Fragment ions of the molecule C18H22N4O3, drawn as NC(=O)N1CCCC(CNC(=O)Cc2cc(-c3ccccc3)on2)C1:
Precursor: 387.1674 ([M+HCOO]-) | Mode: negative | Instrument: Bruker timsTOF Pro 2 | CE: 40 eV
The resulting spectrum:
# LARGE
298.1558 [C17H20N3O2-]
# MEDIUM
144.0452 [C9H6NO-] 158.0607 [C10H8NO-] 200.0587
# SMALL
130.0422 131.0489 156.0687 157.0525 243.1494 [C15H19N2O-] 254.1677 [C16H20N3-]
